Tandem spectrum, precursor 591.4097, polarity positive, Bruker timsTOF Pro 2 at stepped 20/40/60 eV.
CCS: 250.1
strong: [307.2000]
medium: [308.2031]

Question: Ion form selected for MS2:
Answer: [2M+Na]+
Question: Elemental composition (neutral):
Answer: C15H28N2O3
Question: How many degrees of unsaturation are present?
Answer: 3
